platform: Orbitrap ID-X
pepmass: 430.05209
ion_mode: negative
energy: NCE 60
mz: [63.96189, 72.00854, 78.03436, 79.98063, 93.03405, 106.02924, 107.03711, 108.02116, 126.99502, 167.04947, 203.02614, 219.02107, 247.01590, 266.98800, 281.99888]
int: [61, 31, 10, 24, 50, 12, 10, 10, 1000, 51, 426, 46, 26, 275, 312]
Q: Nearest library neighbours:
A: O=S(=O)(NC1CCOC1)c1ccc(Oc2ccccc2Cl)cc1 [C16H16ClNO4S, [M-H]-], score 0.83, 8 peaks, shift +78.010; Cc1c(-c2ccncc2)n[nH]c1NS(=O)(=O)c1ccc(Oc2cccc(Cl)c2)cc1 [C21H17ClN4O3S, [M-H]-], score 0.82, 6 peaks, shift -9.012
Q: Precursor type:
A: [M-H]-
Q: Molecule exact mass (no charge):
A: 431.0594
Q: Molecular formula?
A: C21H18ClNO5S
Q: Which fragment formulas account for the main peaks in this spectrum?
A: 281.99888 C12H9ClNO3S-, 266.98800 C12H8ClO3S-, 203.02614 C12H8ClO-, 167.04947 C12H7O-, 126.99502 C6H4ClO-, 93.03405 C6H5O-, 72.00854 C2H2NO2-, 63.96189 O2S-
Q: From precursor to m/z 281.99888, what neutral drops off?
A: C9H8O2
Q: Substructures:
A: carboxylic acid, sulfonamide, benzene ring, aryl chloride
Q: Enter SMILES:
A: O=C(O)C(Cc1ccccc1)NS(=O)(=O)c1ccc(Oc2ccccc2Cl)cc1
